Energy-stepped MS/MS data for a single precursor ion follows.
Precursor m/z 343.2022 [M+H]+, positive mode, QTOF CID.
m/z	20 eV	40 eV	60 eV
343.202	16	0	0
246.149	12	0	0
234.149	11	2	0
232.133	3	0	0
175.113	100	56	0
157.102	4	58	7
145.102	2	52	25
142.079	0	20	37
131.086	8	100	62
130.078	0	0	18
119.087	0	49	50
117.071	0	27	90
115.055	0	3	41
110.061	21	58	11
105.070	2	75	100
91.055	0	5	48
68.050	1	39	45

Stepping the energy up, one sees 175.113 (C12H15O+) lose its lead to 105.070 (C8H9+).
fragments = 246.149 C15H20NO2+; 234.149 C14H20NO2+; 175.113 C12H15O+; 157.102 C12H13+; 145.102 C11H13+; 142.079 C11H10+; 131.086 C10H11+; 130.078 C10H10+
formula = C20H26N2O3
smiles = c1(C)ccccc1C1(C(=O)N(C)Cc2c(C)noc2C)CCOCC1
name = N-[(3,5-dimethyl-1,2-oxazol-4-yl)methyl]-N-methyl-4-(2-methylphenyl)oxane-4-carboxamide
